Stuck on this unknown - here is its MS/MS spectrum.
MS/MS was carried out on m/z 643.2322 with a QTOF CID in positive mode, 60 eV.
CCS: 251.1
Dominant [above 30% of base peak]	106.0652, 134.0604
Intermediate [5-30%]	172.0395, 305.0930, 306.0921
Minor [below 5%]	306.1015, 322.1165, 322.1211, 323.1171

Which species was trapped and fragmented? [2M+H]+. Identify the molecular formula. C18H15N3O3. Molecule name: N-[(4-carbamoylphenyl)methyl]-4-(1,3-oxazol-5-yl)benzamide. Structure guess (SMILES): NC(=O)c1ccc(CNC(=O)c2ccc(-c3cnco3)cc2)cc1.
